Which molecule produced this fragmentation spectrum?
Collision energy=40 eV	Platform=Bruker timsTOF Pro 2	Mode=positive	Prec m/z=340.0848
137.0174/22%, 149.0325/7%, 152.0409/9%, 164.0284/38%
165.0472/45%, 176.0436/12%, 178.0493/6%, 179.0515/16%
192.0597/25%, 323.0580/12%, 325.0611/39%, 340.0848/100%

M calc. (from [M+H]+): 340.0848 - 1.0073 = 339.0775 Da
Formula: C14H12F3N5S, +2.9 ppm, RDBE 10 (one of 88 candidates at 10 ppm).
Fragment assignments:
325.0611 C13H10F3N5S+, loss of a methyl radical (CH3)
323.0580 C14H10F3N4S+, loss of ammonia (H3N)
192.0597 C9H10N3S+, loss of C5H3F3N2
176.0436 C6H5F3N3+, loss of C8H8N2S
165.0472 C8H9N2S+, loss of C6H4F3N3
164.0284 C7H6N3S+, loss of C7H7F3N2
137.0174 C6H5N2S+, loss of C8H8F3N3
Bond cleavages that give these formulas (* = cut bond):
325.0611 *Cc1cc2c(NCc3nccc(C(F)(F)F)n3)ncnc2s1
192.0597 *CNc1ncnc2sc(CC)cc12
176.0436 *NCc1nccc(C(F)(F)F)n1
165.0472 *c1ncnc2sc(CC)cc12
Here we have 6-ethyl-N-{[4-(trifluoromethyl)pyrimidin-2-yl]methyl}thieno[2,3-d]pyrimidin-4-amine, C14H12F3N5S, whose SMILES is CCc1cc2c(NCc3nccc(C(F)(F)F)n3)ncnc2s1.
